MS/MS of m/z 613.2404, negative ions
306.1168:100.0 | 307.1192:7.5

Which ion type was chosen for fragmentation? [2M-H]-
Calculate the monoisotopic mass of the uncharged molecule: 307.1242
Elemental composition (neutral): C16H21NO3S
Which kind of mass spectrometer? Bruker timsTOF Pro 2
Which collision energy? 20 eV
CCS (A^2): 243.6
